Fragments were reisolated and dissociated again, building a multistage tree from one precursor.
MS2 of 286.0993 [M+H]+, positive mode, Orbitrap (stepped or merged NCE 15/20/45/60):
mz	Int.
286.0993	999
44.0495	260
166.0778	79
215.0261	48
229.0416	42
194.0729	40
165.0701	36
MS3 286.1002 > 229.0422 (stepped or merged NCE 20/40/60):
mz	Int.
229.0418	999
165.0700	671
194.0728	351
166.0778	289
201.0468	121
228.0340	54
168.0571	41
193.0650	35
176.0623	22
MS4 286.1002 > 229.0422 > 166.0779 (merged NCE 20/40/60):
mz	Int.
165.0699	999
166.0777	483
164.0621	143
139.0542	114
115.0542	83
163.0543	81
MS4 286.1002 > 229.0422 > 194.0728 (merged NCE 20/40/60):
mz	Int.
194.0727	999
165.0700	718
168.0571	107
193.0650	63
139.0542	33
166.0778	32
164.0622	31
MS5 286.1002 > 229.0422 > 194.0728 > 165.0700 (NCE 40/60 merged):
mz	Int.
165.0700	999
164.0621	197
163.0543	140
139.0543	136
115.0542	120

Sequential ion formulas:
C17H17ClNO+ -(C3H7N)-> C14H10ClO+ -(CClO)-> C13H10+
C17H17ClNO+ -(C3H7N)-> C14H10ClO+ -(Cl)-> C14H10O+ -(CHO)-> C13H9+
Q: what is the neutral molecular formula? C17H16ClNO
Output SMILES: CN1CC2c3ccccc3Oc3ccc(Cl)cc3C2C1
Compound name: Asenapine
